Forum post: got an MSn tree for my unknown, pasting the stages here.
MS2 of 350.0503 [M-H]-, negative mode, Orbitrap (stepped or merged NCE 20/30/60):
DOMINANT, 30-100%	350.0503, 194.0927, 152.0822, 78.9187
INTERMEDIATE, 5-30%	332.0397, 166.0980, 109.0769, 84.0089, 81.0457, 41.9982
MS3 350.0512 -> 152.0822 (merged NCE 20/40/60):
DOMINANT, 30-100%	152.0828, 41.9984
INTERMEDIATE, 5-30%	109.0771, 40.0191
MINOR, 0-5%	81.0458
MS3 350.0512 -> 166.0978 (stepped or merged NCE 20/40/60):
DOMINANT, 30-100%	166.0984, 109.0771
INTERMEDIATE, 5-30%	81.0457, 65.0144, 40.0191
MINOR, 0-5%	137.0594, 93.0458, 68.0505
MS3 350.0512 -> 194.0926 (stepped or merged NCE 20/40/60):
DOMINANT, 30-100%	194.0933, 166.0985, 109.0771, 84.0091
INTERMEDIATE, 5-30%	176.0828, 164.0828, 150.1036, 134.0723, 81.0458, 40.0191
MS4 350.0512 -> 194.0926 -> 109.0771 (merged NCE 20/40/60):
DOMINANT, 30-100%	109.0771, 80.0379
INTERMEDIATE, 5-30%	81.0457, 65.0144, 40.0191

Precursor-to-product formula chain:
C15H17BrN3O2- -(C8H7BrO)-> C7H10N3O-
C15H17BrN3O2- -(C7H5BrO)-> C8H12N3O-
C15H17BrN3O2- -(C6H5Br)-> C9H12N3O2- -(C3H3NO2)-> C6H9N2-
{"formula": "C15H18BrN3O2", "smiles": "CCCc1cc(C(=O)NCC(O)c2cccc(Br)c2)n[nH]1"}
